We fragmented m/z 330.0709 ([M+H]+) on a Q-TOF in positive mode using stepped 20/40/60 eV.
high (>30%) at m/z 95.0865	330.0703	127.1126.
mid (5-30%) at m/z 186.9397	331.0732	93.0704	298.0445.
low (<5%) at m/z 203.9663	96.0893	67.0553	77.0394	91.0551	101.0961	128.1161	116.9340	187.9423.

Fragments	186.9397 C6H4BrO2+, 127.1126 C8H15O+, 95.0865 C7H11+
Formula	C14H20BrNO3
Rdbe	5
Groups	amide, methoxy, furan, aryl bromide
Smiles	o1c(Br)cc(C(=O)NC2CC(C)(OC)C2(C)C)c1C
